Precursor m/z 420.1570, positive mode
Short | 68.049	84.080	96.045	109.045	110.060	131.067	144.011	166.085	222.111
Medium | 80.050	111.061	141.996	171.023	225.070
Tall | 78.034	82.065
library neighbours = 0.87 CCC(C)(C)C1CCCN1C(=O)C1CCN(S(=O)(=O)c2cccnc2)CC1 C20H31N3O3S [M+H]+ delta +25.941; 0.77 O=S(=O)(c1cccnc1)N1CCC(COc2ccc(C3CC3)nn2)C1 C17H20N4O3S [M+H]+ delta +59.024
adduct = [M+H]+
candidate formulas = C12H23F6N3O6 (+1.5 ppm), C18H24F3N3O3S (+1.6 ppm), C19H31FNO2PS2 (-4.9 ppm), C13H22F5N7OS (-7.0 ppm); 153 CHNOPSFCl formulas within 10 ppm
formula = C18H24F3N3O3S
diagnostic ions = 84.080 = tetrahydropyridinium (piperidine type)
groups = amide; sulfonamide; pyridine; piperidine; trifluoromethyl
smiles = O=C(NC1CCC(C(F)(F)F)CC1)C1CCN(S(=O)(=O)c2cccnc2)CC1
name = 1-(pyridine-3-sulfonyl)-N-[4-(trifluoromethyl)cyclohexyl]piperidine-4-carboxamide
instrument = Bruker timsTOF Pro 2
collision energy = 60 eV
ccs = 190.7
